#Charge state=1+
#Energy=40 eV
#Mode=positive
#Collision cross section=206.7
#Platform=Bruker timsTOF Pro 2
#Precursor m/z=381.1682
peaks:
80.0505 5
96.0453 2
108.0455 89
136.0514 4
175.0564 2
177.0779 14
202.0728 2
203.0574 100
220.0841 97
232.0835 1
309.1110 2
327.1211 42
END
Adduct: [M+H]+
Formula: C19H20N6O3
Smiles: Cc1c(C(=O)NCc2ccc(OCC3CC3)nc2)cnn1-c1ccc(=O)[nH]n1
